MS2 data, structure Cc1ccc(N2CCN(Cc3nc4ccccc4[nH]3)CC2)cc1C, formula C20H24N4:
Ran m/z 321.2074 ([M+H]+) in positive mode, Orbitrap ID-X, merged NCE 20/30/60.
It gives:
42.0338 6 C2H4N+
70.0650 62 C4H8N+
131.0604 5 C8H7N2+
132.0807 14 C9H10N+
148.1121 14 C10H14N+
160.1121 25 C11H14N+
188.1311 15 C12H16N2+
190.1466 7 C12H18N2+
191.1545 10 C12H19N2+
203.1544 100 C13H19N2+
321.2077 28 C20H25N4+
